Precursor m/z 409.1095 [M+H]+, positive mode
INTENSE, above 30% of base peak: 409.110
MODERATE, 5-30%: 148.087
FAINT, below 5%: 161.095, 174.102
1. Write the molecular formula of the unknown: C18H21ClN4O3S
2. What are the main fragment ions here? 148.087 C8H10N3+
3. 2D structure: COc1ccc(S(=O)(=O)N(C)C2CN(c3ccc(C4CC4)nn3)C2)cc1Cl
4. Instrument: Orbitrap ID-X
5. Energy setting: NCE 20%
